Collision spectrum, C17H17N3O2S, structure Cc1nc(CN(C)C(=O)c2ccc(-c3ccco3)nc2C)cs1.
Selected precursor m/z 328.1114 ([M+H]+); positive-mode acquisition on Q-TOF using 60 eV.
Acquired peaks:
103.055 <100>; 130.065 <78>; 158.060 <59>; 131.049 <26>; 77.039 <24>; 140.050 <19>; 104.054 <14>; 128.050 <9>; 186.055 <5>; 129.057 <5>; 102.047 <4>; 157.053 <4>
CCS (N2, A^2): 177.3
